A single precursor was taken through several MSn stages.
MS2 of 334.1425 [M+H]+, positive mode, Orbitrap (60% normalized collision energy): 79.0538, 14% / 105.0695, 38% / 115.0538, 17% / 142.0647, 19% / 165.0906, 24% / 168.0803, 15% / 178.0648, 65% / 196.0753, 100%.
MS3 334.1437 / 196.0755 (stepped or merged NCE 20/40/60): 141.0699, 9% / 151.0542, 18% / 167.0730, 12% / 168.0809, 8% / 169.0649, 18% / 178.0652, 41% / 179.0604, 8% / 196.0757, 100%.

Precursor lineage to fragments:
C21H20NO3+, minus C8H10O2 gives C13H10NO+
{"formula": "C21H19NO3", "name": "1-(2,4-dimethoxyphenyl)-1,4-dihydrobenzo[f]quinolin-3(2H)-one", "smiles": "COc1ccc(C2CC(=O)Nc3ccc4ccccc4c32)c(OC)c1"}
